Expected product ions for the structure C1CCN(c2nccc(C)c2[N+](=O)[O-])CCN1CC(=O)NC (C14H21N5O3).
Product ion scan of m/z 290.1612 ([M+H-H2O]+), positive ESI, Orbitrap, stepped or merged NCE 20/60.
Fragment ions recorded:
44.0494 21
56.0493 15
72.0442 17
115.0865 16
134.0712 23
148.0868 12
157.0971 36
159.0789 11
160.0868 10
172.0870 10
174.1027 23
176.0820 79
184.0870 10
186.1026 30
215.1293 19
290.1615 100
